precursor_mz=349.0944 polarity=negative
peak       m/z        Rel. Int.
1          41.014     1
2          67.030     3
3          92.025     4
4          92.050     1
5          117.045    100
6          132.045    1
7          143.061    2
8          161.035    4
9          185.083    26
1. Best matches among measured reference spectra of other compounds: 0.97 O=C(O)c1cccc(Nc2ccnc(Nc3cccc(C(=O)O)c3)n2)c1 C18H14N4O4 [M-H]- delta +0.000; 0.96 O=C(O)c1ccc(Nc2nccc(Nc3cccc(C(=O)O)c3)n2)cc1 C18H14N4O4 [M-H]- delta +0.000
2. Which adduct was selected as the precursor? [M-H]-
3. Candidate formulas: C18H14N4O4 (+0.5 ppm), C11H14N10O2S (-1.5 ppm), C13H23ClF3O3P (-2.5 ppm), C9H23ClN4O6S (-2.9 ppm), C14H23Cl2F3O2 (-3.0 ppm); 52 CHNOPSFCl formulas within 5 ppm
4. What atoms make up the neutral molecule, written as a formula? C18H14N4O4
5. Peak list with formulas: 185.083 C10H9N4-, 92.025 C4H2N3-
6. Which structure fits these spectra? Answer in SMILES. O=C(O)c1ccc(Nc2ccnc(Nc3cccc(C(=O)O)c3)n2)cc1
7. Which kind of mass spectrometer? Orbitrap ID-X
8. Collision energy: NCE 60%
